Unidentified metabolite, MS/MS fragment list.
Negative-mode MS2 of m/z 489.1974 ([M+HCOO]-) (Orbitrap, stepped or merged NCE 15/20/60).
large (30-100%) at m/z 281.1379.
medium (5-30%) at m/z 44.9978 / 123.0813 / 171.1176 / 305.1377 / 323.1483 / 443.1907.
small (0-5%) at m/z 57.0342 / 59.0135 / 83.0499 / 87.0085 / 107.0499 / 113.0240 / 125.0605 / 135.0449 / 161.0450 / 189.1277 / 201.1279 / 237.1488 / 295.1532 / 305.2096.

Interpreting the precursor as [M+HCOO]- gives M = 489.1974 - 44.9982, i.e. 444.1992 Da.
5 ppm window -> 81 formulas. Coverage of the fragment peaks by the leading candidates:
C15H25FN10O5 -0.3 ppm, 100%
C21H32O10 -0.8 ppm, 99%
C16H29N8O5P -1.5 ppm, 100%
C18H24N10O4 +2.2 ppm, 100%
Result: C21H32O10 (-0.8 ppm, RDBE 6). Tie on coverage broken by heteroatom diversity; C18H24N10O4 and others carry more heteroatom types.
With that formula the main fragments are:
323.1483 C17H23O6-, loss of C5H10O6
305.1377 C17H21O5-, loss of C5H12O7
281.1379 C15H21O5-, loss of C7H12O7
171.1176 C13H15-, loss of C9H18O12
123.0813 C8H11O-, loss of C14H22O11
Which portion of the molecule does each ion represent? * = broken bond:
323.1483 *C(O)C(*)OC(=O)C=C(C)C=CC1(O)C2(C)COC1(C)CC(O)C2
281.1379 *OC(=O)C=C(C)C=CC1(O)C2(C)COC1(C)CC(O)C2
Structure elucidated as CC(C=CC1(O)C2(C)COC1(C)CC(O)C2)=CC(=O)OC1OC(CO)C(O)C(O)C1O; its formula is C21H32O10.
To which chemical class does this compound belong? Lipids and lipid-like molecules > Prenol lipids > Sesquiterpenoids
